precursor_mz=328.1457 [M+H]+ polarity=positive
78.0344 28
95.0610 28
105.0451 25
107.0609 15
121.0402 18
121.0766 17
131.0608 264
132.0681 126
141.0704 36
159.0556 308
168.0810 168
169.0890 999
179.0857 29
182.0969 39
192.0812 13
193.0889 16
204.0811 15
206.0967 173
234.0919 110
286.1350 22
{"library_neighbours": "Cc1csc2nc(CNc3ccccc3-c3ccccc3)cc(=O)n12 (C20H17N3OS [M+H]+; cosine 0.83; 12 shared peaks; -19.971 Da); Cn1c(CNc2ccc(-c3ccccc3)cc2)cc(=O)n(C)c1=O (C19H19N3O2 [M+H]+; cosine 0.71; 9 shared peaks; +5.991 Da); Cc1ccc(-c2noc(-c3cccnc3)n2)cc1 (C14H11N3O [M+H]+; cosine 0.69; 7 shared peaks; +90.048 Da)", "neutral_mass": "327.1372", "candidate_formulas": "C21H17N3O (+3.9 ppm), C11H23FN3O5P (+7.6 ppm), C14H14FN9 (+8.6 ppm); 41 CHNOPSFCl formulas within 10 ppm", "formula": "C21H17N3O", "smiles": "O=c1cc(CNc2ccc(-c3ccccc3)cc2)nc2ccccn12", "name": "2-[({[1,1'-biphenyl]-4-yl}amino)methyl]-4H-pyrido[1,2-a]pyrimidin-4-one", "instrument": "Bruker timsTOF Pro 2", "collision_energy": "40 eV"}
